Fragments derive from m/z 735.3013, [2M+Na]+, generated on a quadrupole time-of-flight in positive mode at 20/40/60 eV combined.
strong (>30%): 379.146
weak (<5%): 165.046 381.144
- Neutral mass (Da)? 356.1558
- Molecular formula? C20H24N2O2S
- What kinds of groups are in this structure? amide, benzene ring, thiazole
- Structure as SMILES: Cc1cc2c(cc1C)C1(CCO2)CC1C(=O)NC(C)(C)c1nccs1
